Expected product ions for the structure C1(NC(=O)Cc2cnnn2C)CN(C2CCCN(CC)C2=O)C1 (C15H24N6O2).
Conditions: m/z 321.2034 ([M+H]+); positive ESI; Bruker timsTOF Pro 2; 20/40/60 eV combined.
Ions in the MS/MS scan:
m/e = 82.0658; 96.0814; 98.0969; 155.1182; 181.1339; 252.1711; 293.1978; 321.2037
Relative intensity = 219; 308; 885; 369; 999; 424; 326; 657
ion = C5H8N+; C6H10N+; C6H12N+; C8H15N2O+; C10H17N2O+; -; -; C15H25N6O2+
Ion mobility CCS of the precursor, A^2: 184.6
